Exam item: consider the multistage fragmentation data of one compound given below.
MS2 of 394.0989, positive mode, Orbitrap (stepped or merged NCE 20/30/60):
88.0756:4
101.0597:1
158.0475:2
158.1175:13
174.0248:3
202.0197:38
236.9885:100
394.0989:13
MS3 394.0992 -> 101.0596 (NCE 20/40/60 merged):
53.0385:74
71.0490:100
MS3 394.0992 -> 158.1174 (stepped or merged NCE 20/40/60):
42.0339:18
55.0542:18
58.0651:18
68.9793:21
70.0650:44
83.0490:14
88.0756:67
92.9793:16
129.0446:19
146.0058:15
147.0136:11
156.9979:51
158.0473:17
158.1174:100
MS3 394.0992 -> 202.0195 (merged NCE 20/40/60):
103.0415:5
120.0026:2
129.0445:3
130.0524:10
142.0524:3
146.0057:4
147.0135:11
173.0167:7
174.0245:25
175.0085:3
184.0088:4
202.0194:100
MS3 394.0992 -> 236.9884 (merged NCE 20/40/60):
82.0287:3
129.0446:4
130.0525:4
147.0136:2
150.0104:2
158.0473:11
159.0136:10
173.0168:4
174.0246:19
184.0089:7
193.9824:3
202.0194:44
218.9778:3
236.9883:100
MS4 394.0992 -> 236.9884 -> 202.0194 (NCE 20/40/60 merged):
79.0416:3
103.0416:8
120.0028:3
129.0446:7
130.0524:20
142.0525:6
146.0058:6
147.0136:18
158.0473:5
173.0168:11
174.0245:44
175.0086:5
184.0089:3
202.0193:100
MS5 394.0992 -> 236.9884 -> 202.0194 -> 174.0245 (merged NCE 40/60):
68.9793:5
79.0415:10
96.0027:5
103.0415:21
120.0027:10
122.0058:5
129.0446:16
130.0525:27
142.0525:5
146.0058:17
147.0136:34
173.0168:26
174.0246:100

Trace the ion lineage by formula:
C18H21ClN3O3S+ -(C13H12ClN3OS)-> C5H9O2+
C18H21ClN3O3S+ -(C10H5ClN2OS)-> C8H16NO2+
C18H21ClN3O3S+ -(C8H15NO2)-> C10H6ClN2OS+ -(Cl)-> C10H6N2OS+ -(CO)-> C9H6N2S+
adduct	[M+H]+
formula	C18H20ClN3O3S
smiles	CC1CN(C(=O)Nc2cccnc2-c2ccc(Cl)s2)CC2(CCOC2)O1
